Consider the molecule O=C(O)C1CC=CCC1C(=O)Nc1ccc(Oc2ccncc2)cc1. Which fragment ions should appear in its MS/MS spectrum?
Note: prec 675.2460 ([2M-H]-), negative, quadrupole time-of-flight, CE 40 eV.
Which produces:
151.0400 185 C8H7O3-
185.0718 57 C11H9N2O-
293.1295 108 C18H17N2O2-
319.1083 96 C19H15N2O3-
337.1194 999 C19H17N2O4-
CCS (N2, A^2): 259.9
